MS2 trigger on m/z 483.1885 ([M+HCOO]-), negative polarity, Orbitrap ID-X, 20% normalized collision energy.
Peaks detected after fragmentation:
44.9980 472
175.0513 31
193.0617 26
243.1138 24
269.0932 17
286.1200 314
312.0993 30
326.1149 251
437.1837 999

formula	C23H26N4O5
smiles	O=c1c2ccccc2n(CC(=O)NC2CCCC2)c(=O)n1CCC(=O)NCc1ccco1
